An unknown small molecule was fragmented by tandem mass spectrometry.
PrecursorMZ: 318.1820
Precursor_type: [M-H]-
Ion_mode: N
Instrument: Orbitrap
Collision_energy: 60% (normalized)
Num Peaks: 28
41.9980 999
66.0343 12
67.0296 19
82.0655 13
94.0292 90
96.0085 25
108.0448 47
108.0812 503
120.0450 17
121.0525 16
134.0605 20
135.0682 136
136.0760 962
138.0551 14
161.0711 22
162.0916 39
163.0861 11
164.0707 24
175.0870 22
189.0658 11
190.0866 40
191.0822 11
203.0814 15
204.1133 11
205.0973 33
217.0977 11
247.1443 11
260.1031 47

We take [M-H]-, so the intact neutral weighs 318.1820 + 1.0073 = 319.1893 Da.
Considering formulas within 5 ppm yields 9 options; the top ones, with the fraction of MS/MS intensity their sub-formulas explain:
C17H25N3O3 -1.0 ppm, 100%
C12H26ClN7O +1.7 ppm, 92%
C11H26N7O2P +2.2 ppm, 93%
C10H25N9OS -3.1 ppm, 95%
C10H22FN9O2 +3.8 ppm, 96%
Fragment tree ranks C17H25N3O3 first (-1.0 ppm, RDBE 7).
Assigned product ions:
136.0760 C8H10NO-, loss of C9H14N2O2
135.0682 C8H9NO-, loss of C9H15N2O2
108.0812 C7H10N-, loss of C10H14N2O3
94.0292 C5H4NO-, loss of C12H20N2O2
41.9980 CNO-, loss of C16H24N2O2; cyanate
Confirmed: CC(C)CC1C(=O)NCCN1C(=O)c1cc(C(C)C)[nH]c(=O)c1 (C17H25N3O3).
